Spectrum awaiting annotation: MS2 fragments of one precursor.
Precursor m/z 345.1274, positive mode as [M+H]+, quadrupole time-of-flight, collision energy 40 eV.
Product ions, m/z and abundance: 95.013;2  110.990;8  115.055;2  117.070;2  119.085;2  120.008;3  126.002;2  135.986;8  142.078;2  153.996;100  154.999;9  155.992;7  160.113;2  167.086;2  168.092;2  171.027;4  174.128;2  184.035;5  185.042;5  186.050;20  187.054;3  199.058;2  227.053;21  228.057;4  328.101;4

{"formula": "C18H20N2O3S", "name": "5-[5-methyl-2-(2-methylphenyl)morpholine-4-carbonyl]thiophene-3-carboxamide", "smiles": "Cc1ccccc1C1CN(C(=O)c2cc(C(N)=O)cs2)C(C)CO1"}
